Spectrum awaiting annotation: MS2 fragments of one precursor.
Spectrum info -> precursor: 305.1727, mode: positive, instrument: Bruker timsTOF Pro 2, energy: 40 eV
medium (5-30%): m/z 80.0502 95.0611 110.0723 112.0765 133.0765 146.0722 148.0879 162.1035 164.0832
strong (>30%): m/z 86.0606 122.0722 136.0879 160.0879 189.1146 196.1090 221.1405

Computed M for [M+H]+: 305.1727 - 1.0073 = 304.1654
Searched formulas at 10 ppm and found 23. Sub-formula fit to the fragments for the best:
C14H20N6O2 +2.1 ppm, 100%
C9H21ClN10 +4.9 ppm, 78%
C13H24N2O6 +6.5 ppm, 74%
C14H20N6O2 explains the most fragment signal, so it is taken as the formula (+2.1 ppm, 8 rings plus double bonds).
Candidate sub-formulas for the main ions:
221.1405 C11H17N4O+, loss of C3H4N2O
196.1090 C9H14N3O2+, loss of C5H7N3
189.1146 C10H13N4+, loss of C4H8N2O2
160.0879 C9H10N3+, loss of C5H11N3O2
146.0722 C8H8N3+, loss of C6H13N3O2
136.0879 C7H10N3+, loss of C7H11N3O2
122.0722 C6H8N3+, loss of C8H13N3O2
110.0723 C5H8N3+, loss of C9H13N3O2
86.0606 C4H8NO+, loss of C10H13N5O
The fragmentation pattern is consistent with COC1CC(c2nc(C3CC3)n[nH]2)N(Cc2noc(C)n2)C1, formula C14H20N6O2.
